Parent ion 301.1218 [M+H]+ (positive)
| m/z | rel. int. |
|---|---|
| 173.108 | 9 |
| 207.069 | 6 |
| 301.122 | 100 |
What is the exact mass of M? 300.1142. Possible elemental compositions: C13H20N2O4S (+0.5 ppm), C16H17ClN4 (+1.2 ppm), C12H22ClFO5 (+1.8 ppm), C13H18ClFN4O (-2.6 ppm), C14H16N6S (-4.0 ppm); 20 CHNOPSFCl formulas within 5 ppm. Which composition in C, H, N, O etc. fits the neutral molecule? C16H17ClN4. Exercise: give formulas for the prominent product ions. 207.069 C11H12ClN2+, 173.108 C11H13N2+. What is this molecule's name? 3-chloro-4-[5-(pyridin-2-yl)-octahydropyrrolo[3,4-b]pyrrol-1-yl]pyridine. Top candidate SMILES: Clc1cnccc1N1CCC2CN(c3ccccn3)CC21. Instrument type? Orbitrap ID-X. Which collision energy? NCE 20.
